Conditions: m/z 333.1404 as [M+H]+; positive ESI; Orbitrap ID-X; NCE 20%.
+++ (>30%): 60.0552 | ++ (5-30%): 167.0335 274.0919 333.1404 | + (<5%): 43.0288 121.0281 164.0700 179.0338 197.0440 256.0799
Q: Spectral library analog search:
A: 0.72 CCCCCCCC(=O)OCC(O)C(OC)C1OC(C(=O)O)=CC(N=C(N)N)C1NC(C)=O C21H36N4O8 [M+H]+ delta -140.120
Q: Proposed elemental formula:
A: C12H20N4O7
Q: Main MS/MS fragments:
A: 274.0919 C11H16NO7+, 167.0335 C8H7O4+, 60.0552 CH6N3+
Q: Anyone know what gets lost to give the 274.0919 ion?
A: CH5N3
Q: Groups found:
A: carboxylic acid, amide, alcohol, guanidine
Q: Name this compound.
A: Zanamivir
Q: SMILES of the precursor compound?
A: CC(=O)NC1C(N=C(N)N)C=C(C(=O)O)OC1C(O)C(O)CO
